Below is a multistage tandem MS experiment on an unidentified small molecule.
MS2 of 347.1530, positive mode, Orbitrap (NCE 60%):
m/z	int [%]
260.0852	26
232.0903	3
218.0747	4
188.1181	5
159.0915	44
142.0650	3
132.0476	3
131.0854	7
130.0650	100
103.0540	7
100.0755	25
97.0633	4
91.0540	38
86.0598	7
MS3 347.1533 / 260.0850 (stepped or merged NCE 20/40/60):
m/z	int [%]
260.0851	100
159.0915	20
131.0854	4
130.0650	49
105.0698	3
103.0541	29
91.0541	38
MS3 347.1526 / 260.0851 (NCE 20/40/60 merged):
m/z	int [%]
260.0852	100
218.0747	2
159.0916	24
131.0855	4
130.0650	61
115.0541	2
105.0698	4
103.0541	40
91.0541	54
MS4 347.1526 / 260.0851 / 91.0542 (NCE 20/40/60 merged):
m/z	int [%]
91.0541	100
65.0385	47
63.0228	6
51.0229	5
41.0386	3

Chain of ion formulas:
C17H23N4O2S+, minus C4H9NO gives C13H14N3OS+, minus C6H7N3OS gives C7H7+
Adduct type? [M+H]+. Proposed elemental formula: C17H22N4O2S. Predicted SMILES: Cn1c(CCc2ccccc2)nnc1SCC(=O)N1CCOCC1.
